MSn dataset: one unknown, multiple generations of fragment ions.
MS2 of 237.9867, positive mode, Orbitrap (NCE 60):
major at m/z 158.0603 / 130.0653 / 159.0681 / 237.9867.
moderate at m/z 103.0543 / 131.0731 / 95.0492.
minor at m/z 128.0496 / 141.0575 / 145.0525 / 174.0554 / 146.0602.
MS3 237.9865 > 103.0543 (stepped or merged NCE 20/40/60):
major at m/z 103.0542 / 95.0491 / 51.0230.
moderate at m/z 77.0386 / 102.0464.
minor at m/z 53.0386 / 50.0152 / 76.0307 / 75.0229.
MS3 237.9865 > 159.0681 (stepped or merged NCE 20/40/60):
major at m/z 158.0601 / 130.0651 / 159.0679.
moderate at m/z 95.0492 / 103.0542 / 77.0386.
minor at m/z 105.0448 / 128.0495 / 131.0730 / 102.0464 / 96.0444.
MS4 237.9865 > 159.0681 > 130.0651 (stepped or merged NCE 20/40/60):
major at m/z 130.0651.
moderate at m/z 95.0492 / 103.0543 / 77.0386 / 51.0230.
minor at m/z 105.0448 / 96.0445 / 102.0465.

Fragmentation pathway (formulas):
C10H9BrNO+ -(Br)-> C10H9NO+ -(CHO)-> C9H8N+
State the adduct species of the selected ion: [M+H]+
Give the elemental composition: C10H8BrNO
Candidate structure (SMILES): c1(Br)cc(C)c2cccnc2c1O
Common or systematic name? Tilbroquinol
